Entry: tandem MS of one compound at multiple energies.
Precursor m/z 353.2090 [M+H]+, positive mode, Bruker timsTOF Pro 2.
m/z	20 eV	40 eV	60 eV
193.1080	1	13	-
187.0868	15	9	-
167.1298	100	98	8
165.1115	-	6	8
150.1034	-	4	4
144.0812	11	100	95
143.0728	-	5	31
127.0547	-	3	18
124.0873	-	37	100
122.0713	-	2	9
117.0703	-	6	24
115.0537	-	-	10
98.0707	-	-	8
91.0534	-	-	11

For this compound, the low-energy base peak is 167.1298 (C8H15N4+) and the high-energy base peak is 124.0873 (C6H10N3+).
Fragments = 193.1080 C9H13N4O+; 187.0868 C11H11N2O+; 167.1298 C8H15N4+; 144.0812 C10H10N+; 143.0728 C10H9N+; 127.0547 C10H7+; 124.0873 C6H10N3+
Formula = C19H24N6O
Smiles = Cc1cc(N2CCN(C(=O)NCCc3cc4ccccc4[nH]3)CC2)n[nH]1
